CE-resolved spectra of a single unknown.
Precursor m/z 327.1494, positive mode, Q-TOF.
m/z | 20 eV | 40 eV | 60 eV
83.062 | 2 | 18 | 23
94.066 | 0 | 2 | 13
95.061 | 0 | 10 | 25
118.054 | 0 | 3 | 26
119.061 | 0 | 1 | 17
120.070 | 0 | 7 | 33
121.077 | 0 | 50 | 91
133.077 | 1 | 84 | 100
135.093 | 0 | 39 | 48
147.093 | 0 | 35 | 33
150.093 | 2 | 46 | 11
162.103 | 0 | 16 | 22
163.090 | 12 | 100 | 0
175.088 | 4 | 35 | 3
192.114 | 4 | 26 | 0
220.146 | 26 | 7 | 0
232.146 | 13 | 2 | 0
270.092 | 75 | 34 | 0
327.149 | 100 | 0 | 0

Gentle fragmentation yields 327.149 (C14H23N4O3S+) as the main ion, while stronger fragmentation makes 133.077 (C8H9N2+) the main ion.
- Ionized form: [M+H]+
- From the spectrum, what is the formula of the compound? C14H22N4O3S
- SMILES: Cn1ccnc1C1C(CNS(C)(=O)=O)CCC(=O)N1C1CC1
